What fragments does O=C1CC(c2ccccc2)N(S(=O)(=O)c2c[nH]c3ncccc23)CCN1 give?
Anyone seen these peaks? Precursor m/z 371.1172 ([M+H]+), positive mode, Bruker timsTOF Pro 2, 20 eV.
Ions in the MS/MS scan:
371.1174 / 42; 329.1076 / 8; 267.0545 / 5; 253.0644 / 11; 241.0764 / 12; 191.1185 / 24; 181.0073 / 93; 174.0920 / 8; 173.1075 / 77; 132.0817 / 17; 131.0498 / 100; 119.0612 / 36
